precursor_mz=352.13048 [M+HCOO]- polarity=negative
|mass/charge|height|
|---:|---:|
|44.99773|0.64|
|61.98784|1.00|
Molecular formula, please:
C18H17N3O2
Precursor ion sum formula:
C19H18N3O4-
Instrument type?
Orbitrap ID-X
Collision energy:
15% (normalized)
